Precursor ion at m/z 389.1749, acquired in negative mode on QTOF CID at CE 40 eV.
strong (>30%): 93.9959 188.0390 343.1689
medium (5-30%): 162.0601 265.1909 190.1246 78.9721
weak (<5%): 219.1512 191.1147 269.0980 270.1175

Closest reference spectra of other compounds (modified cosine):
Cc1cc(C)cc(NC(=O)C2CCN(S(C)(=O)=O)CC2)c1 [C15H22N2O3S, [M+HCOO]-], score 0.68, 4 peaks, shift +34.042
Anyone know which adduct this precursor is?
[M+HCOO]-
Identify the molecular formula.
C16H28N2O4S
Which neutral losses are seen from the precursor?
CH2O2 (formic acid from the adduct) to 343.1689
What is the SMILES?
CCOC1CC(NC(=O)C2CCN(S(C)(=O)=O)CC2)C12CCC2
